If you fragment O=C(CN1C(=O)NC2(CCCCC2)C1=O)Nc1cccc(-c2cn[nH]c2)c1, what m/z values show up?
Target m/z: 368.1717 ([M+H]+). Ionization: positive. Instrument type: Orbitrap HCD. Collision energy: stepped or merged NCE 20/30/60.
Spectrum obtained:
153.1020 (100) [C8H13N2O+]; 199.1076 (60); 181.0970 (50) [C9H13N2O2+]; 209.0920 (33) [C10H13N2O3+]; 110.0962 (31) [C7H12N+]; 160.0867 (30) [C9H10N3+]; 152.0679 (26); 130.0650 (18); 81.0696 (16) [C6H9+]; 368.1719 (14) [C19H22N5O3+]; 124.0754 (12) [C7H10NO+]; 166.0839 (11)
